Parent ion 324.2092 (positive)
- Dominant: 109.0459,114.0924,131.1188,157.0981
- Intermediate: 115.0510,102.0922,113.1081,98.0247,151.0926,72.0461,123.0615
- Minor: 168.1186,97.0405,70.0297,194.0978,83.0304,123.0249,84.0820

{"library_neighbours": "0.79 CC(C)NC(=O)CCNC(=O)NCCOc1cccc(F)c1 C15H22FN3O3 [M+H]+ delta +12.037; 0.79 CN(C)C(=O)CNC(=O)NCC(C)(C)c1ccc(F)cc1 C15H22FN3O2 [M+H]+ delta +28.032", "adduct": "[M+H]+", "formula": "C17H26FN3O2", "precursor_ion": "C17H27FN3O2+", "diagnostic_ions": "109.0459 = fluorobenzyl", "rdbe": "6", "smiles": "CC(C)NC(=O)CCNC(=O)NCC(C)(C)c1ccccc1F", "instrument": "Bruker timsTOF Pro 2", "collision_energy": "40 eV", "ccs": "180.2"}
